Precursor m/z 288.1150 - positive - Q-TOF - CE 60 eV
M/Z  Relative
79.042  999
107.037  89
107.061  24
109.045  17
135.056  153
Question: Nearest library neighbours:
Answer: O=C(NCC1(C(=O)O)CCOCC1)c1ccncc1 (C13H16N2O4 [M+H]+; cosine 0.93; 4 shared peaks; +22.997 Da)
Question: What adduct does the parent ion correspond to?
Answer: [M+H]+
Question: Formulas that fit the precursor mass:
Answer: C15H14FN3O2 (+2.5 ppm), C7H21N5O3S2 (-3.0 ppm), C10H14F5N3O (+7.0 ppm), C8H19F2N5S2 (+9.5 ppm); 29 CHNOPSFCl formulas within 10 ppm
Question: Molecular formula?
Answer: C15H14FN3O2
Question: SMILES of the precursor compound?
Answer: O=C(CNC(=O)c1ccncc1)NCc1cccc(F)c1
Question: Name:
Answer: N-[(3-fluorophenyl)methyl]-2-[(pyridin-4-yl)formamido]acetamide
